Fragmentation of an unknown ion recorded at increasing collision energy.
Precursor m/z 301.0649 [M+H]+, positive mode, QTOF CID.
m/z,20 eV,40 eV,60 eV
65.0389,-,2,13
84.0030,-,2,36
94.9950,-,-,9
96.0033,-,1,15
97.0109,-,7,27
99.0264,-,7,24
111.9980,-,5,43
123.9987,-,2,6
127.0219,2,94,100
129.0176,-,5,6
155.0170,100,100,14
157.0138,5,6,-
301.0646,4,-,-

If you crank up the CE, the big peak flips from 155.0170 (C7H7O2S+) to 127.0219 (C6H7OS+).
{"fragments": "155.0170 C7H7O2S+; 127.0219 C6H7OS+; 111.9980 C5H4OS+; 99.0264 C5H7S+; 97.0109 C5H5S+; 96.0033 C5H4S+; 84.0030 C4H4S+", "formula": "C15H12N2O3S", "smiles": "COC(=O)c1ccc(Cn2cnc3ccccc3c2=O)s1", "name": "methyl 5-[(4-oxo-3,4-dihydroquinazolin-3-yl)methyl]thiophene-2-carboxylate"}
